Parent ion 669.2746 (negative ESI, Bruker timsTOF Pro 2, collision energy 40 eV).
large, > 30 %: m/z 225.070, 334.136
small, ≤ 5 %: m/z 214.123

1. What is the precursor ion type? [2M-H]-
2. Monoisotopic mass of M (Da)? 335.1416
3. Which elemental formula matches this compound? C15H21N5O2S
4. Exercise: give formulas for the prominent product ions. 225.070 C10H13N2O2S-
5. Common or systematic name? N-cyclopropyl-3-{[(5-ethyl-1H-1,2,4-triazol-3-yl)methyl]amino}-2-methylbenzene-1-sulfonamide
6. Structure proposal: c1ccc(NCc2n[nH]c(CC)n2)c(C)c1S(=O)(=O)NC1CC1
